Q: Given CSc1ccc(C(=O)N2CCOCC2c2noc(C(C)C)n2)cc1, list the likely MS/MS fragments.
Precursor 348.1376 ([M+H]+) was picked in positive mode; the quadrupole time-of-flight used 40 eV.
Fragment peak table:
          mz          int          Ion
    151.0219          100      C8H7OS+
    123.0268           11       C7H7S+
    153.0185            6
     79.0543            4        C6H7+
